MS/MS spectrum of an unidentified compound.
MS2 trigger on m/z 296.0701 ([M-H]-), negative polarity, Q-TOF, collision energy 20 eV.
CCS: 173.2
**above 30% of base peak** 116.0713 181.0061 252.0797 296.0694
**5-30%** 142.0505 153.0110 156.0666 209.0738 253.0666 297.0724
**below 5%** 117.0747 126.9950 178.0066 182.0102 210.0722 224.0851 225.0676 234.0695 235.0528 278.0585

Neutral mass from [M-H]-: 296.0701 + 1.0073 = 297.0774 Da.
Formula: C14H16ClNO4, +2.0 ppm, RDBE 7 (one of 46 candidates at 10 ppm).
Going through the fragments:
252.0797 C13H15ClNO2-, loss of carbon dioxide (CO2)
181.0061 C9H6ClO2-, loss of C5H9NO2
156.0666 C7H10NO3-, loss of C7H5ClO
153.0110 C8H6ClO-, loss of C6H9NO3
116.0713 C5H10NO2-, loss of C9H5ClO2
Parts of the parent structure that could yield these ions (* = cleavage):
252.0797 *C(NC(=O)C1Cc2cc(Cl)ccc2O1)C(C)C
181.0061 *C(=O)C1Cc2cc(Cl)ccc2O1
156.0666 *C(*)C(=O)NC(C(=O)O)C(C)C
153.0110 *C1Cc2cc(Cl)ccc2O1
The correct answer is (2S)-2-[(5-chloro-2,3-dihydro-1-benzofuran-2-yl)formamido]-3-methylbutanoic acid, C14H16ClNO4, SMILES CC(C)C(NC(=O)C1Cc2cc(Cl)ccc2O1)C(=O)O.
